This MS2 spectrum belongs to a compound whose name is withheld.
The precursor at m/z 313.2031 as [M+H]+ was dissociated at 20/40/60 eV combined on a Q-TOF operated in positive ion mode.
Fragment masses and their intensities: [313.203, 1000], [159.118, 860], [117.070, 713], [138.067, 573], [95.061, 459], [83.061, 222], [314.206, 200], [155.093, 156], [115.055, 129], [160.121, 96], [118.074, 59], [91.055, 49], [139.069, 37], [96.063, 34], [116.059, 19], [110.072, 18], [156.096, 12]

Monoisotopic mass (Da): 312.1950
Assignment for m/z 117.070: C9H9+
Which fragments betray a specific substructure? 91.055 = benzyl/tropylium
Empirical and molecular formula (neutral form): C18H24N4O
Substructure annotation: urea; benzene ring; pyrazole
Assigned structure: CC(C)c1ccc2c(c1)C(NC(=O)NCc1ccnn1C)CC2
